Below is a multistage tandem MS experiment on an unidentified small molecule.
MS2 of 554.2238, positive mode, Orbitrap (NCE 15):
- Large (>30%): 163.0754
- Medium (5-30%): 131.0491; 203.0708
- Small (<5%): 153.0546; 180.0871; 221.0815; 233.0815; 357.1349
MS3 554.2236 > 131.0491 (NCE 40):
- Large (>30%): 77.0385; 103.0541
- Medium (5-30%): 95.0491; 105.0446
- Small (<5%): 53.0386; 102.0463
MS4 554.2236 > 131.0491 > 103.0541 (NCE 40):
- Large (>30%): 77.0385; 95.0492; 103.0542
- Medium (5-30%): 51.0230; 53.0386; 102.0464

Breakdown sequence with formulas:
C26H36NO12+ -(C17H29NO11)-> C9H7O+ -(CO)-> C8H7+
ADDUCT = [M+NH4]+
FORMULA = C26H32O12
NP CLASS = Shikimates and Phenylpropanoids > Lignans
SMILES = OCC1OC(Oc2ccc(C3OCC4(O)C(c5ccc(O)c(OC)c5)OCC34)cc2OC)C(O)C(O)C1O
NAME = 8-Hydroxypinoresinol 4'-glucoside
